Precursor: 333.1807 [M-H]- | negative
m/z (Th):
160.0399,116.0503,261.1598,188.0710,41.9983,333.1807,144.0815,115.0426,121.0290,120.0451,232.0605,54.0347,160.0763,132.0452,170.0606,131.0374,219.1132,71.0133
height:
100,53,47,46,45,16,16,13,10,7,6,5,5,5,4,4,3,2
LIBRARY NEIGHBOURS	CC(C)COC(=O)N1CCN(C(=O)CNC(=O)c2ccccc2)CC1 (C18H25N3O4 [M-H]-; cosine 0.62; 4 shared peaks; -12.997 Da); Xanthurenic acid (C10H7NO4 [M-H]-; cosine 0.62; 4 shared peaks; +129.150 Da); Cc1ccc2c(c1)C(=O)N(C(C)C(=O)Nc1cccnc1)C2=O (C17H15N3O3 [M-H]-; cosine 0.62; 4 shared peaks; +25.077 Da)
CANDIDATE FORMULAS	C12H27N6O3P (-0.7 ppm), C11H23FN8O3 (+0.8 ppm), C18H26N2O4 (-3.8 ppm), C21H28ClF (+4.8 ppm); 13 CHNOPSFCl formulas within 5 ppm
FORMULA	C18H26N2O4
FRAGMENTS	261.1598 C15H21N2O2-, 188.0710 C11H10NO2-, 160.0399 C9H6NO2-, 144.0815 C10H10N-, 120.0451 C7H6NO-, 116.0503 C8H6N-, 115.0426 C8H5N-, 41.9983 CNO-
DIAGNOSTIC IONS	41.9983 = cyanate
RDBE	7
CLASS	Amino acids, peptides, and analogues
SMILES	CCCN(CCC)C(=O)C(CCC(=O)O)NC(=O)c1ccccc1
NAME	proglumide
INSTRUMENT	Orbitrap ID-X, MSn scans merged into one pseudo-MS2
COLLISION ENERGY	merged NCE 20/30/40/60
